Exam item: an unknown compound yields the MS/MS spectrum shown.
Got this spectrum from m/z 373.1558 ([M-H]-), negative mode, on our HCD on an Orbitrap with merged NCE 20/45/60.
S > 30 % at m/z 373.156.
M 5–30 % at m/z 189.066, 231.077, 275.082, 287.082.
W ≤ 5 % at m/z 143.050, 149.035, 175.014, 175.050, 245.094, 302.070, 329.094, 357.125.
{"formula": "C23H22N2O3", "smiles": "COc1cc(NC(=O)c2cccc3ccccc23)ccc1N1CCCCC1=O"}
